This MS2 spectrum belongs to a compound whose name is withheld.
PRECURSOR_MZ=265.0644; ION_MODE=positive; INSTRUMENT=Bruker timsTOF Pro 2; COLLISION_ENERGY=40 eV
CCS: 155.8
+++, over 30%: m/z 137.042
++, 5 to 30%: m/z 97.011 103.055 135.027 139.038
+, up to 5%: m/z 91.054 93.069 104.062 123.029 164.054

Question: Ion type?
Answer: [M+H-NH3]+
Question: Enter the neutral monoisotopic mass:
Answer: 281.0834
Question: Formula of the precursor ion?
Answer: C12H13N2O3S+
Question: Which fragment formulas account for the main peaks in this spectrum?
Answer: 137.042 C8H9S+, 135.027 C8H7S+, 97.011 C5H5S+
Question: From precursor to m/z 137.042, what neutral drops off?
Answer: C4H4N2O3
Question: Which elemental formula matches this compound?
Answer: C12H15N3O3S
Question: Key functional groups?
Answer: amide; thiophene
Question: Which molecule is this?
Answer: 2-[(4,5,6,7-tetrahydro-1-benzothiophen-4-yl)formamido]propanediamide
Question: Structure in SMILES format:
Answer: NC(=O)C(NC(=O)C1CCCc2sccc21)C(N)=O
